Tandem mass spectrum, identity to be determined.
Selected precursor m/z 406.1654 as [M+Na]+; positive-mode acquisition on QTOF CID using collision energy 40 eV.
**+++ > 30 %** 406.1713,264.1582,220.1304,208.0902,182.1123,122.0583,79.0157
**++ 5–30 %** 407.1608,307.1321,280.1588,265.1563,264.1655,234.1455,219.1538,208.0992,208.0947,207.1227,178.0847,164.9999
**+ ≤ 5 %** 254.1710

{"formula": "C19H29NO5S", "groups": "amide, alcohol, benzene ring", "smiles": "CC(C)(C)CC(CO)NC(=O)C1(S(=O)(=O)c2ccccc2)CCOCC1"}
